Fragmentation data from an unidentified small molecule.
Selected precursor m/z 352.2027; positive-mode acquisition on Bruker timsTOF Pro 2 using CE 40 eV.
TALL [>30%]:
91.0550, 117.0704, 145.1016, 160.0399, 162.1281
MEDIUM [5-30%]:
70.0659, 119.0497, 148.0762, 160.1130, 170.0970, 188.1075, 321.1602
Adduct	[M+H]+
Formula	C21H25N3O2
Smiles	N1(C(=O)NCc2cccc(C(=O)NC)c2)CCCC1Cc1ccccc1
